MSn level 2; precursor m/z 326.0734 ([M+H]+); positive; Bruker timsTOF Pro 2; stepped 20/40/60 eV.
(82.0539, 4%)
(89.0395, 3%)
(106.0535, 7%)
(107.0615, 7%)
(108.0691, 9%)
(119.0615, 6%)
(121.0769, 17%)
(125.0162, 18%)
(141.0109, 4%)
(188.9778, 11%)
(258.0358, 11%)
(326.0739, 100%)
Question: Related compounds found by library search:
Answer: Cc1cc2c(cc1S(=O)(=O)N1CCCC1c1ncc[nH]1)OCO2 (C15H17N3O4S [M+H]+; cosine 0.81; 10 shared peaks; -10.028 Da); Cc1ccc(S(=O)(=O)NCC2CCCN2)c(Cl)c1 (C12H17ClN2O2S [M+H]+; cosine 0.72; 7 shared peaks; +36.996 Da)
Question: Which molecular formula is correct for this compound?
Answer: C14H16ClN3O2S
Question: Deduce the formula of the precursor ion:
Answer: C14H17ClN3O2S+
Question: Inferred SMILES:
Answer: Cc1ccc(S(=O)(=O)N2CCCC2c2ncc[nH]2)c(Cl)c1
